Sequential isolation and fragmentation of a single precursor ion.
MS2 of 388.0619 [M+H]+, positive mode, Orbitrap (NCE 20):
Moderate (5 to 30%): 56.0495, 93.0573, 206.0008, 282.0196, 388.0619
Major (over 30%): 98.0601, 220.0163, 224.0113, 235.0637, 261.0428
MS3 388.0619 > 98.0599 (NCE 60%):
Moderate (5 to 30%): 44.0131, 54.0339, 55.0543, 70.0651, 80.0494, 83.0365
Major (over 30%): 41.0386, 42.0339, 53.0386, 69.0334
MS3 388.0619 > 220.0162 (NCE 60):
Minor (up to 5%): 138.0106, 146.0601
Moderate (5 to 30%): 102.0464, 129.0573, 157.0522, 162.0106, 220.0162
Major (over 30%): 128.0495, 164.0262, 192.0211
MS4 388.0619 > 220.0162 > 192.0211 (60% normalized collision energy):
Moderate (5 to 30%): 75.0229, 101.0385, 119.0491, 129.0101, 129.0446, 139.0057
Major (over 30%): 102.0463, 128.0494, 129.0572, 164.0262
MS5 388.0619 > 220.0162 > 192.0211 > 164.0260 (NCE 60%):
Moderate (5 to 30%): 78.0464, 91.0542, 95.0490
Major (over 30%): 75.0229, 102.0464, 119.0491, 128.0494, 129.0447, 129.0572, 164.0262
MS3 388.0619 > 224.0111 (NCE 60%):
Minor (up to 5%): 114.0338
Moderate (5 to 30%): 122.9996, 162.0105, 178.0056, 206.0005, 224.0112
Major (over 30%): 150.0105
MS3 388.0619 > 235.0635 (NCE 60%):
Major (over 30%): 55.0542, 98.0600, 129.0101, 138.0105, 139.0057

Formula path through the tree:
C19H16Cl2N3O2+ -(C7H4ClNO)-> C12H12ClN2O+
Q: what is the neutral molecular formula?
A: C19H15Cl2N3O2
Q: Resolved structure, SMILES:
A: c1(C)cc(C(=CNc2ccc(Cl)cc2)C(=O)Nc2ccc(Cl)cc2)on1
Q: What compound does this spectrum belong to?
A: CCMI
